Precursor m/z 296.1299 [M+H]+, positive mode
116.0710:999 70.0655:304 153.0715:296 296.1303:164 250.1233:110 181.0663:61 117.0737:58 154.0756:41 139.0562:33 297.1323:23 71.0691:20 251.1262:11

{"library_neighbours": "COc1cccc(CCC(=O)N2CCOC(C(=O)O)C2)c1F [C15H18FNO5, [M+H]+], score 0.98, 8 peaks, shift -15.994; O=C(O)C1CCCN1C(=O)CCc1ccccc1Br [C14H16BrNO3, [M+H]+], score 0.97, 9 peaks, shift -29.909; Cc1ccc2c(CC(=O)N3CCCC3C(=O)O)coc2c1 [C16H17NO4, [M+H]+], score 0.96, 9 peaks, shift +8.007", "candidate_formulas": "C12H19F2NO5 (-1.7 ppm), C15H18FNO4 (+2.2 ppm), C6H17F4N7S (+8.1 ppm), C12H22FNO4S (-9.3 ppm), C12H18N5O2P (+9.5 ppm); 26 CHNOPSFCl formulas within 10 ppm", "formula": "C15H18FNO4", "fragments": "153.0715 C9H10FO+, 116.0710 C5H10NO2+, 70.0655 C4H8N+", "smiles": "COc1cccc(CCC(=O)N2CCCC2C(=O)O)c1F", "instrument": "Bruker timsTOF Pro 2", "collision_energy": "20 eV", "ccs": "161.3"}
